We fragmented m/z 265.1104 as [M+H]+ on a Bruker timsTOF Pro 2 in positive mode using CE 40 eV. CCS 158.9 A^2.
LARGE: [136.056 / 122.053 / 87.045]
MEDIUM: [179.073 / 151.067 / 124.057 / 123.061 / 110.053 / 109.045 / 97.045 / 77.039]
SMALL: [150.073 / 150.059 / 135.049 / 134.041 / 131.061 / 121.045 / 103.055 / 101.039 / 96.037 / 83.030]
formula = C12H13FN4O2
smiles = COC(=O)CCn1nnc(-c2ccc(F)c(C)c2)n1
